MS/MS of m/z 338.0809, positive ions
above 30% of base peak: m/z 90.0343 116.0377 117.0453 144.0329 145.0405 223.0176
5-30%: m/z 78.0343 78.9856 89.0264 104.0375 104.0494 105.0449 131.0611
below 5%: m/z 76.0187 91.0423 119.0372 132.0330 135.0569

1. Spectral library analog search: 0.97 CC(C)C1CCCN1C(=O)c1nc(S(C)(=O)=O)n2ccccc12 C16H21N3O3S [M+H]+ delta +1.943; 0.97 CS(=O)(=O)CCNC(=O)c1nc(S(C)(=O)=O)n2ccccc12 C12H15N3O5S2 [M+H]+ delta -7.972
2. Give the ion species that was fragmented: [M+H]+
3. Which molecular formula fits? C14H15N3O5S
4. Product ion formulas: 223.0176 C9H7N2O3S+, 145.0405 C8H5N2O+, 117.0453 C7H5N2+, 116.0377 C7H4N2+, 78.9856 CH3O2S+, 78.0343 C5H4N+
5. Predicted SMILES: O=C(c1nc(S(C)(=O)=O)n2ccccc12)N1CCCC1C(=O)O
6. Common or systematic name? (2R)-1-{3-methanesulfonylimidazo[1,5-a]pyridine-1-carbonyl}pyrrolidine-2-carboxylic acid
7. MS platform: Bruker timsTOF Pro 2
8. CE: 60 eV
9. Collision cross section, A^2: 174.9
